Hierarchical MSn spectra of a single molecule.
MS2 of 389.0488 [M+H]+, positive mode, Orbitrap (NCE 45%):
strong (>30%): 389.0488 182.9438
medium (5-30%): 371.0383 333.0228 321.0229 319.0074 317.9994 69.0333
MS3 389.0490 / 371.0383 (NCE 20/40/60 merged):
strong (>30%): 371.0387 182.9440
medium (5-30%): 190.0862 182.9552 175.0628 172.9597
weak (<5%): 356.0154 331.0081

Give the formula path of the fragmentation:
C18H18BrN2O3+, minus H2O gives C18H16BrN2O2+
Formula: C18H17BrN2O3
Smiles: N1(c2ccc(NC(=O)c3cccc(Br)c3)cc2OC)CCCC1=O
